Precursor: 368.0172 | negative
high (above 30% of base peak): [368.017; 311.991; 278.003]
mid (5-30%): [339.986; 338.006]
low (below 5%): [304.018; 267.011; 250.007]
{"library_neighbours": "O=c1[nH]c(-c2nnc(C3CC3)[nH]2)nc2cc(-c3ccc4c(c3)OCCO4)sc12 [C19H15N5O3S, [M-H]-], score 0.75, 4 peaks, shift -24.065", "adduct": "[M-H]-", "neutral_mass": "369.0242", "candidate_formulas": "C17H11N3O3S2 (+0.8 ppm), C19H10Cl2FN3 (+2.4 ppm), C11H7F4N3O7 (+6.7 ppm); 153 CHNOPSFCl formulas within 10 ppm", "formula": "C17H11N3O3S2", "fragments": "339.986 C15H6N3O3S2-, 338.006 C16H8N3O2S2-, 311.991 C14H6N3O2S2-", "name": "6-(2,3-dihydro-1,4-benzodioxin-6-yl)-2-(1,3-thiazol-5-yl)-3H,4H-thieno[3,2-d]pyrimidin-4-one", "smiles": "O=c1[nH]c(-c2cncs2)nc2cc(-c3ccc4c(c3)OCCO4)sc12", "instrument": "Bruker timsTOF Pro 2", "collision_energy": "stepped 20/40/60 eV", "ccs": "189.6"}
